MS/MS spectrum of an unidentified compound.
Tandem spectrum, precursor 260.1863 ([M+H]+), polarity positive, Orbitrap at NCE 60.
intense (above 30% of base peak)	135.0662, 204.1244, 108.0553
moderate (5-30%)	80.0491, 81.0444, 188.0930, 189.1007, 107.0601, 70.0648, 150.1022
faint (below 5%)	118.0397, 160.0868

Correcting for [M+H]+, the parent compound comes out at 260.1863 - 1.0073 = 259.1790 Da.
2 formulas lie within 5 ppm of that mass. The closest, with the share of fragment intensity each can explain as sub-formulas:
C13H25NO4 +2.6 ppm, 4%
C14H21N5 -2.6 ppm, 100%
Second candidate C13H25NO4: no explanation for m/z 204.1244. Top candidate C14H21N5: C10H14N5+.
Looks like C14H21N5 is the answer: fragments fit, -2.6 ppm, RDBE 7.
Identify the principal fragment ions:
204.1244 C10H14N5+, loss of butene (C4H8)
189.1007 C9H11N5+, loss of C5H11
188.0930 C9H10N5+, loss of C5H12
107.0601 C6H7N2+, loss of C8H15N3
81.0444 C4H5N2+, loss of C10H17N3
Fragment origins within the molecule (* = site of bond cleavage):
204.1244 *n1cc(Nc2ccnc(C(C)C)n2)cn1
81.0444 *c1ccnc(*)n1
It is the C14H21N5 compound drawn as CC(C)c1nccc(Nc2cnn(C(C)(C)C)c2)n1.
